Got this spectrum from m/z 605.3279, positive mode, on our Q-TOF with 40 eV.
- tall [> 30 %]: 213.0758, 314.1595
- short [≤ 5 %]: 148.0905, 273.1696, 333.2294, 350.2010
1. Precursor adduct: [2M+Na]+
2. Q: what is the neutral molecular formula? C14H21N5O2
3. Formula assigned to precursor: C28H42N10NaO4+
4. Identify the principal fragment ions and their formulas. 314.1595 C14H21N5NaO2+; 213.0758 C9H10N4NaO+
5. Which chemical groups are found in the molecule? alcohol; tertiary amine; imidazole
6. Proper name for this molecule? (2R)-1-{3-methyl-3-[5-(1-methyl-1H-imidazol-4-yl)-1,3,4-oxadiazol-2-yl]azetidin-1-yl}butan-2-ol
7. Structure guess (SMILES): CCC(O)CN1CC(C)(c2nnc(-c3cn(C)cn3)o2)C1
